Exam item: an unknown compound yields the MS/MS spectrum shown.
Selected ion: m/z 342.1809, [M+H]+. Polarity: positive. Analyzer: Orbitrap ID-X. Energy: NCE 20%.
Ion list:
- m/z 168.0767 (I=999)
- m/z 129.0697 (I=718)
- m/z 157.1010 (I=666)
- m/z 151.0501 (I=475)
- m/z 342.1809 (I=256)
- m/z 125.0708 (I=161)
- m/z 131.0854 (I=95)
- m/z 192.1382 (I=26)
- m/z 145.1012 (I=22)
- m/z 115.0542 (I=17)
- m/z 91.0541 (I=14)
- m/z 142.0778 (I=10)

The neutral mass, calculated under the [M+H]+ assumption, is 342.1809 - 1.0073 = 341.1736 Da.
Formula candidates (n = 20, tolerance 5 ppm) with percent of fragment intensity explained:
C19H23N3O3 -0.9 ppm, 100%
C13H24N7O2P +2.1 ppm, 100%
C12H20FN9O2 +3.6 ppm, 100%
Result: C19H23N3O3 (-0.9 ppm, RDBE 10). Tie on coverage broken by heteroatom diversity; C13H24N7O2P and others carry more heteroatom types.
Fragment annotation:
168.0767 C7H10N3O2+, loss of C12H14O
157.1010 C12H13+, loss of C7H11N3O3
151.0501 C7H7N2O2+, loss of C12H17NO
131.0854 C10H11+, loss of C9H13N3O3
129.0697 C10H9+, loss of C9H15N3O3
125.0708 C6H9N2O+, loss of C13H15NO2
Q: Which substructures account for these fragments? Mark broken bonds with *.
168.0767 *NC(=O)Nc1ccc(OC)nc1
151.0501 *C(=O)Nc1ccc(OC)nc1
125.0708 *Nc1ccc(OC)nc1
We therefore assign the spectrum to C(=O)(Nc1ccc(OC)nc1)NC(CC1CCOC1)c1ccccc1, a compound of formula C19H23N3O3.
